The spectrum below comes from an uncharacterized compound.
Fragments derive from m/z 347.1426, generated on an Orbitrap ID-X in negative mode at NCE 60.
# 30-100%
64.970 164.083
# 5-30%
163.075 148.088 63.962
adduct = [M-H]-
neutral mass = 348.1508
precursor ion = C18H23N2O3S-
fragments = 148.088 C10H12O-, 64.970 HO2S-, 63.962 O2S-
formula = C18H24N2O3S
rdbe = 8
groups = sulfonamide; benzene ring; pyridine
name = 4-ethoxy-5-isopropyl-2-methyl-N-(4-pyridinylmethyl)benzenesulfonamide
smiles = C(NS(=O)(=O)c1cc(C(C)C)c(OCC)cc1C)c1ccncc1
